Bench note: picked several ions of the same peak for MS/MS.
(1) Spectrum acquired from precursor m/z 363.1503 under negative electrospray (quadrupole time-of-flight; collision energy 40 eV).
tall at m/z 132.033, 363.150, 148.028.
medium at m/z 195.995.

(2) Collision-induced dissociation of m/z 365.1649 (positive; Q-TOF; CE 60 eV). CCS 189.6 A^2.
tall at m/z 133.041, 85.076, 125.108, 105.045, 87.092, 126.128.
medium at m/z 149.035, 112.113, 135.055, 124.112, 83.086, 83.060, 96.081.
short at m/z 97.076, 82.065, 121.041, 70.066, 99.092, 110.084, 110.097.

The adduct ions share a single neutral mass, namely 364.1576 from 363.1503 as [M-H]-; 364.1576 from 365.1649 as [M+H]+.
Formula	C17H24N4O3S
Fragments	from the [M-H]- precursor, 195.995 C7H4N2O3S-, 132.033 C7H4N2O-
Smiles	O=c1[nH]c2ccc(S(=O)(=O)N3CCN(C4CCCCC4)CC3)cc2[nH]1
